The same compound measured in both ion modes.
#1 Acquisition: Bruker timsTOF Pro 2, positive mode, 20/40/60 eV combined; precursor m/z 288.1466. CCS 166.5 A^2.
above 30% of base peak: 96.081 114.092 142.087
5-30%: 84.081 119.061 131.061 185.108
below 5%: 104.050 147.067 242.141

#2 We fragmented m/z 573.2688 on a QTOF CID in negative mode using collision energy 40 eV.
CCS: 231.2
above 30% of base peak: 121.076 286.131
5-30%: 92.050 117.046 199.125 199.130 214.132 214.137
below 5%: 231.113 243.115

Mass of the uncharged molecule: 287.1393 from 288.1466 as [M+H]+; 287.1380 from 573.2688 as [2M-H]-.
- From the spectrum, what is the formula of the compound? C14H17N5O2
- Identify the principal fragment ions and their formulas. from the [M+H]+ precursor, 147.067 C7H7N4+, 142.087 C7H12NO2+, 114.092 C6H12NO+, 96.081 C6H10N+, 84.081 C5H10N+
- What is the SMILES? O=C(O)C1(NCc2nnnn2-c2ccccc2)CCCC1
- Which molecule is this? 1-{[(1-phenyl-1H-1,2,3,4-tetrazol-5-yl)methyl]amino}cyclopentane-1-carboxylic acid
